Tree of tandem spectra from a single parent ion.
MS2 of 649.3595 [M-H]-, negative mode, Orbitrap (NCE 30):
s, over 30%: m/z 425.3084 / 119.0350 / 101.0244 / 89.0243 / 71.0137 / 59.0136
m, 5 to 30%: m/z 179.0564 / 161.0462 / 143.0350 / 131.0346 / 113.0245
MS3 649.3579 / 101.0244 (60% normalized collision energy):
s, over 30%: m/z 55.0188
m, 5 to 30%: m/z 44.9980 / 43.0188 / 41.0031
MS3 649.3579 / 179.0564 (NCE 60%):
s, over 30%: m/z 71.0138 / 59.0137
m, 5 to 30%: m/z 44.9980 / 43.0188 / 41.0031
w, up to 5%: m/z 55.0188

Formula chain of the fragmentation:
C35H53O11-, minus C31H48O8 gives C4H5O3-
C35H53O11-, minus C29H42O5 gives C6H11O6-
1. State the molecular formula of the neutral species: C35H54O11
2. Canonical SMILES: CC1(C)CCC2(C(=O)O)CCC3=C(CCC4C3(C)CCC3C4(C)CC(O)C(OC4OC(CO)C(O)C(O)C4O)C3(C)C(=O)O)C2C1
3. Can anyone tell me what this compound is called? Fallaxsaponin A
